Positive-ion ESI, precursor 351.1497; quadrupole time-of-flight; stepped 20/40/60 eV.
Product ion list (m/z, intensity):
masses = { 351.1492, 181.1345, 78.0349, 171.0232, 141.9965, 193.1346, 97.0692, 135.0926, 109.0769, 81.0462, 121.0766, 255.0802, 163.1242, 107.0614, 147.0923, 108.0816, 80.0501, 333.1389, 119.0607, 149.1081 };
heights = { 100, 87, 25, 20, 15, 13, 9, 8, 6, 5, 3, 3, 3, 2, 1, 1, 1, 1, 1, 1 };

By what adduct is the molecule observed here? [M+H]+. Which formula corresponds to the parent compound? C16H22N4O3S. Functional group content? sulfonamide, pyridine, pyrazole. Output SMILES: CCn1nccc1C1OCCCC1CNS(=O)(=O)c1cccnc1.
